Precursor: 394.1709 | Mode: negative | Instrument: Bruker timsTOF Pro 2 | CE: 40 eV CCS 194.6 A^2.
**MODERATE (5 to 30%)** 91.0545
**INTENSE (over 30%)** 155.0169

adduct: [M+HCOO]-
neutral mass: 349.1712
formula: C19H27NO3S
smiles: Cc1ccc(S(=O)(=O)CCC(=O)NC(C)C2CC3CCC2C3)cc1
